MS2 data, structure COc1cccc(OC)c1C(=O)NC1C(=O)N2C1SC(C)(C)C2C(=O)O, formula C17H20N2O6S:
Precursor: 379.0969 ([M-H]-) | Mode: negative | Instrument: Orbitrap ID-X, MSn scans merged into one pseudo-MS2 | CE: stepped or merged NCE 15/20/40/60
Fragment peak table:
mz,intensity
41.998,8
72.999,76
99.986,13
108.021,20
123.045,13
166.050,9
223.030,100
238.053,73
